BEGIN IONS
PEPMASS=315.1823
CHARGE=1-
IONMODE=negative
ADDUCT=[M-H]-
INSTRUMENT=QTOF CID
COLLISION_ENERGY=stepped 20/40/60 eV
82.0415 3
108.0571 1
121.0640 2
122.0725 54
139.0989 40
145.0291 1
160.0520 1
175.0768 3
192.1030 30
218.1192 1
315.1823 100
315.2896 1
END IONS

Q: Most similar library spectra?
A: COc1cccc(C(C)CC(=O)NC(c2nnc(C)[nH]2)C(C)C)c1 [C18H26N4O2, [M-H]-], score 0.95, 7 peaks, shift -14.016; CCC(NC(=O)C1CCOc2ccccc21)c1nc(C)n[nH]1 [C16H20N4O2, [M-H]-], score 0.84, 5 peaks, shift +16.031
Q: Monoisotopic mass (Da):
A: 316.1899
Q: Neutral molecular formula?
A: C17H24N4O2
Q: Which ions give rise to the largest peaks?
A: 192.1030 C11H14NO2-; 139.0989 C6H11N4-; 122.0725 C6H8N3-
Q: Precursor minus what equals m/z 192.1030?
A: C6H9N3
Q: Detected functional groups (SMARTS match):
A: amide; methoxy; benzene ring
Q: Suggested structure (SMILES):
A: CCC(NC(=O)CC(C)c1cccc(OC)c1)c1nc(C)n[nH]1
